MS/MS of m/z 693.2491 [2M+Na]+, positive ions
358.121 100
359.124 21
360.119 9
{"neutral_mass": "335.1304", "formula": "C16H21N3O3S", "instrument": "Bruker timsTOF Pro 2", "collision_energy": "20 eV", "ccs": "252.7"}
